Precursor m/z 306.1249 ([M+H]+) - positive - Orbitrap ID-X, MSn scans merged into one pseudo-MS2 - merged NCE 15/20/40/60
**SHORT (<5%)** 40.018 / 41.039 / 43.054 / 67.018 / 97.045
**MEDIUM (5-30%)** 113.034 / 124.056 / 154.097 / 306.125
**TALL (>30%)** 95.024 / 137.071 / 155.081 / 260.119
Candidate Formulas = C15H16FN3O3 (+0.2 ppm), C11H20F4NO2P (+2.8 ppm), C10H19F4N3OS (-2.9 ppm), C10H17ClFN7O (+3.0 ppm), C9H17FN7O2P (+3.6 ppm); 19 CHNOPSFCl formulas within 5 ppm
Formula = C15H16FN3O3
Neutral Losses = CH2O2 (formic acid (or H2O + CO)) to 260.119
Smiles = CC(C)n1ccc(C(=O)NC(C(=O)O)c2ccccc2F)n1
